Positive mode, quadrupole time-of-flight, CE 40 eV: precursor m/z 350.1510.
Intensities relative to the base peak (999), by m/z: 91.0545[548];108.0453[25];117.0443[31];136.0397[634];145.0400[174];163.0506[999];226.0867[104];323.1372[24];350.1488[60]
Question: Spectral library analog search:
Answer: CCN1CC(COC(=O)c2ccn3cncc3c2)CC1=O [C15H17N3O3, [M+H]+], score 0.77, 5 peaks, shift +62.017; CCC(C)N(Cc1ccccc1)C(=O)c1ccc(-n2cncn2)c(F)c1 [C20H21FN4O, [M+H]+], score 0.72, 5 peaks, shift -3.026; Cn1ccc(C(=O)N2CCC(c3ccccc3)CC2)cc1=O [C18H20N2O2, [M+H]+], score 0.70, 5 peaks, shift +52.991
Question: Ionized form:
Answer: [M+H]+
Question: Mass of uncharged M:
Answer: 349.1426
Question: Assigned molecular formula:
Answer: C20H19N3O3
Question: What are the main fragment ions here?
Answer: 163.0506 C8H7N2O2+; 145.0400 C8H5N2O+; 136.0397 C7H6NO2+; 117.0443 C7H5N2+; 91.0545 C7H7+
Question: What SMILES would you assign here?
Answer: c1(CN2CC(COC(=O)c3ccn4cncc4c3)CC2=O)ccccc1
